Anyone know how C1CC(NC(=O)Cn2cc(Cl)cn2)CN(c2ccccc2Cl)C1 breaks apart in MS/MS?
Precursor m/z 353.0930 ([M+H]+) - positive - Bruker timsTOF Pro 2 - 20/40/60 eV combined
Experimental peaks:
tall: 194.074 [C11H13ClN+] 353.094 [C16H19Cl2N4O+]. medium: 111.000 [C6H4Cl+] 115.006 [C4H4ClN2+] 138.011 [C7H5ClN+] 140.027 [C7H7ClN+] 152.027 [C8H7ClN+] 166.042 [C9H9ClN+] 226.075. short: 84.082 [C5H10N+] 112.077 [C6H10NO+] 118.066 [C8H8N+] 130.066 [C9H8N+] 144.081 [C10H10N+] 158.097 [C11H12N+] 159.105 [C11H13N+].
CCS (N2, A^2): 179.6
